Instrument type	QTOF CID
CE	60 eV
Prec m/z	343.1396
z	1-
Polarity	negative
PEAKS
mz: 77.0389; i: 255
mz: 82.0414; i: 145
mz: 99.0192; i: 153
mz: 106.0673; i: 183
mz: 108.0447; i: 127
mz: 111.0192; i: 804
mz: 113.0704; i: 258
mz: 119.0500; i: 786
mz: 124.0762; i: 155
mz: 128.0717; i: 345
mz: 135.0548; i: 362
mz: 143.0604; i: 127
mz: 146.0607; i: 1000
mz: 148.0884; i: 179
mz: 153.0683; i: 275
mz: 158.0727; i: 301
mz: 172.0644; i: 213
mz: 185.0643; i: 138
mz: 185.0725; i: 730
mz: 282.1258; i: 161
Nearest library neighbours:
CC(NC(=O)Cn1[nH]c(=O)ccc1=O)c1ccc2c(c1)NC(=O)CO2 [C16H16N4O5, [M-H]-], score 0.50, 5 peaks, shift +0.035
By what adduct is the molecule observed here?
[M-H]-
Give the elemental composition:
C17H20N4O4
Which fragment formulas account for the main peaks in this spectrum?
185.0725 C11H9N2O-, 146.0607 C9H8NO-, 135.0548 C7H7N2O-, 119.0500 C8H7O-, 111.0192 C4H3N2O2-
Structure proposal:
CC1(C(=O)NCCc2nc(=O)o[nH]2)CCCN1C(=O)c1ccccc1
